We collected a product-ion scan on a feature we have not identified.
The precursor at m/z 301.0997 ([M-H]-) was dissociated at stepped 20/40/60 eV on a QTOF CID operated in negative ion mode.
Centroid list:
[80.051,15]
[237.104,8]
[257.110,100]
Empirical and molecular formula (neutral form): C16H15FN2O3
Annotation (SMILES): c12cc(C(=O)O)c(F)cc1CCN(C(=O)c1cc[nH]c1C)C2
